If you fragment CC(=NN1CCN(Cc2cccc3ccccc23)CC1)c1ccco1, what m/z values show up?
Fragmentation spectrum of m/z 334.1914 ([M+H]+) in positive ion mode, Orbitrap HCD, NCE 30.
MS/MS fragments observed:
strong (>30%): 141.0695 225.1385
medium (5-30%): 72.0804 182.0961
weak (<5%): 83.0600 84.0678 110.0596 137.0706 153.0696 168.0806 184.1118 334.1894
